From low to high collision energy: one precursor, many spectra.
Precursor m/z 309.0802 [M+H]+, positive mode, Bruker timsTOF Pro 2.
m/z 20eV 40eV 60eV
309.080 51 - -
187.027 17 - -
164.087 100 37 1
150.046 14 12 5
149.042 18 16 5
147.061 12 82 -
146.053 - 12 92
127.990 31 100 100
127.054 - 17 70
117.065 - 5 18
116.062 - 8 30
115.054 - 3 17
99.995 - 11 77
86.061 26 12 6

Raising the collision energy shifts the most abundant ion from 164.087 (C10H11FN+) to 127.990 (C5H3ClNO+).
Fragments: 187.027 C7H8ClN2O2+, 164.087 C10H11FN+, 147.061 C10H8F+, 146.053 C10H7F+, 127.990 C5H3ClNO+, 127.054 C10H7+, 116.062 C9H8+, 115.054 C9H7+
Formula: C15H14ClFN2O2
Smiles: O=C(c1cc(Cl)c[nH]1)N1CC(O)CC1c1ccc(F)cc1
